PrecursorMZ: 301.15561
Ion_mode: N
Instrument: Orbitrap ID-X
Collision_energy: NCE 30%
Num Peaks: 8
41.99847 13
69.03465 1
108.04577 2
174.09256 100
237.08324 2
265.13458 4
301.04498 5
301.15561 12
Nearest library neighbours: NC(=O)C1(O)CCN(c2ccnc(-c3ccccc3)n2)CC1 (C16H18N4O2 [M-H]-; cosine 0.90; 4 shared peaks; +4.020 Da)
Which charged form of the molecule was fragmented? [M-H]-
Candidate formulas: C17H22N2O3 (-0.5 ppm), C14H26ClF3O (+1.5 ppm), C12H22F4N2O2 (+3.8 ppm); 13 CHNOPSFCl formulas within 5 ppm
Determine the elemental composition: C17H22N2O3
Which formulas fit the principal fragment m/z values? 265.13458 C17H17N2O-, 174.09256 C11H12NO-, 41.99847 CNO-
Annotated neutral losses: H4O2 (two waters) to 265.13458
Q: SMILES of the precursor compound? NC(=O)C1(O)CCN(C(=O)C2(Cc3ccccc3)CC2)CC1
